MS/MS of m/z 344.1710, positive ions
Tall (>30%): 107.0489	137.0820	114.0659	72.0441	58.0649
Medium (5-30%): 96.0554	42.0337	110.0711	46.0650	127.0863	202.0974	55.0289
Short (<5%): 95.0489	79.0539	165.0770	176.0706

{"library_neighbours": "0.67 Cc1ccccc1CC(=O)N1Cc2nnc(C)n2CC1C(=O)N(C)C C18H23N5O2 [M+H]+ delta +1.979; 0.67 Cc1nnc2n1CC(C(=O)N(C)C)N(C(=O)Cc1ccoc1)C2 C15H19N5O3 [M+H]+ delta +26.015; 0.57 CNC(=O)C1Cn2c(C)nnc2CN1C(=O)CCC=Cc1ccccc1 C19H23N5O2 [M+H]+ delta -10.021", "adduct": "[M+H]+", "neutral_mass": "343.1644", "formula": "C17H21N5O3", "precursor_ion": "C17H22N5O3+", "groups": "amide, phenol, benzene ring", "smiles": "Cc1nnc2n1CC(C(=O)N(C)C)N(C(=O)Cc1cccc(O)c1)C2", "instrument": "Orbitrap ID-X", "collision_energy": "NCE 60%"}
